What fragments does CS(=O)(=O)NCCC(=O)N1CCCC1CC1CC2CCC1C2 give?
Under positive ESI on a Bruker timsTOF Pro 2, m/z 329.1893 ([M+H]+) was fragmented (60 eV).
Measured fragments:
Product m/z	67.0549	70.0657	77.0390	78.9854	79.0550	81.0704	83.0858	91.0547	93.0704	95.0860	96.0810	105.0702	107.0861	108.0119	109.1015	119.0859	121.1016	135.1167	163.1481	180.1750
Intensity	11	3	39	12	97	78	4	34	83	87	2	9	33	100	15	5	61	8	5	28
ion	C5H7+	C4H8N+	C6H5+	CH3O2S+	C6H7+	C6H9+	C6H11+	C7H7+	C7H9+	C7H11+	C6H10N+	C8H9+	C8H11+	C2H6NO2S+	C8H13+	C9H11+	C9H13+	C10H15+	C12H19+	C12H22N+
